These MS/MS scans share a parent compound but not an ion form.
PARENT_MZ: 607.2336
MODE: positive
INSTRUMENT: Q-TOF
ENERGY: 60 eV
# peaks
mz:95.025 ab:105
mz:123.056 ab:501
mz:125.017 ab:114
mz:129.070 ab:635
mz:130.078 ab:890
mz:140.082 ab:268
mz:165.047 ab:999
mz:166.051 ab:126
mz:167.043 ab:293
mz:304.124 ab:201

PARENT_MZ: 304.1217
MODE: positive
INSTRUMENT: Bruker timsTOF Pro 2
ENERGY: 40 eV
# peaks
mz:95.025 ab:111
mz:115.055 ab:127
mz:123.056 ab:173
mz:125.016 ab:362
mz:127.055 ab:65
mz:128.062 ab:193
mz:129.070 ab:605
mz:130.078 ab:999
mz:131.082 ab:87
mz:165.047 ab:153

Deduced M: 303.1132 from 607.2336 as [2M+H]+, 303.1144 from 304.1217 as [M+H]+.
1. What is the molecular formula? C16H18ClN3O
2. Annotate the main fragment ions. from the [2M+H]+ precursor, 165.047 C10H10Cl+, 140.082 C6H10N3O+, 130.078 C10H10+, 129.070 C10H9+, 123.056 C6H7N2O+
3. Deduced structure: CCn1cc(C(=O)NC2CC(c3ccccc3Cl)C2)cn1
